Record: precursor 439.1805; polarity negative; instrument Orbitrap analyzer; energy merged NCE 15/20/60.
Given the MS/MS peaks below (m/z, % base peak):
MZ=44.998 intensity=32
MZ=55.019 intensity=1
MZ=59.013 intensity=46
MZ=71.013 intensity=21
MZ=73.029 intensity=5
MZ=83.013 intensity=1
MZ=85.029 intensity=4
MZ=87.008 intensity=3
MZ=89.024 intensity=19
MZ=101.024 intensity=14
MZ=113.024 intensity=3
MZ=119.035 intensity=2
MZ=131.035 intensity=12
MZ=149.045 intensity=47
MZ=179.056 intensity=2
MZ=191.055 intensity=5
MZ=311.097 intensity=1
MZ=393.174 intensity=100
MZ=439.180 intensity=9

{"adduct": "[M+HCOO]-", "formula": "C17H30O10", "smiles": "CCC=CCCOC1OC(COC2OCC(O)C(O)C2O)C(O)C(O)C1O", "name": "(Z)-3-Hexenylvicianoside"}
